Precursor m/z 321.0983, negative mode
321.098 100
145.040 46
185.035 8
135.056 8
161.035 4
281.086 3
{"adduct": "[M-H]-", "candidate_formulas": "C8H20ClFN4O6 (+0.1 ppm), C12H23ClN4S2 (+1.0 ppm), C14H20F2O4S (+1.7 ppm), C17H17ClF2N2 (+2.3 ppm), C17H14N4O3 (-3.1 ppm); 31 CHNOPSFCl formulas within 5 ppm", "formula": "C17H14N4O3", "precursor_ion": "C17H13N4O3-", "fragments": "185.035 C10H5N2O2-; 161.035 C8H5N2O2-; 145.040 C8H5N2O-; 135.056 C7H7N2O-", "groups": "amide, benzene ring, pyrimidine", "smiles": "O=C(Cn1cnc2ccccc2c1=O)NNC(=O)c1ccccc1", "instrument": "Orbitrap ID-X", "collision_energy": "NCE 20"}
